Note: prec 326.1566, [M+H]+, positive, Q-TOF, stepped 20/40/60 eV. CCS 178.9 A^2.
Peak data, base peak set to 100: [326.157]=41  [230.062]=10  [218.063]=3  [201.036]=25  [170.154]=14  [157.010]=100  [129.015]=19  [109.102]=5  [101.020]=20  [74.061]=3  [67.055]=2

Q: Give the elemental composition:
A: C17H21F2NO3
Q: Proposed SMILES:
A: O=C(c1cc(F)c(O)c(F)c1)N1CCOC(C2CCCCC2)C1
